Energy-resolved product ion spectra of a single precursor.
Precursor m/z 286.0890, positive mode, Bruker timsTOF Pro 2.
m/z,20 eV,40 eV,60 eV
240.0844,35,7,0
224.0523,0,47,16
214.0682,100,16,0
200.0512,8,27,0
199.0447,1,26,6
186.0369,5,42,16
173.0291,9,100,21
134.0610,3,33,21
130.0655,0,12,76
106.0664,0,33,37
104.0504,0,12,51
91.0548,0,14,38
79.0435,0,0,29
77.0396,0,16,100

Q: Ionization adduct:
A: [M+H]+
Q: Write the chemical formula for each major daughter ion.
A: 240.0844 C12H12F2NO2+, 224.0523 C11H8F2NO2+, 214.0682 C10H10F2NO2+, 199.0447 C9H7F2NO2+, 186.0369 C8H6F2NO2+, 173.0291 C7H5F2NO2+, 130.0655 C9H8N+
Q: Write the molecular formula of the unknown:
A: C13H13F2NO4
Q: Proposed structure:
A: C=CCOC(C)C(=O)Nc1ccc2c(c1)OC(F)(F)O2
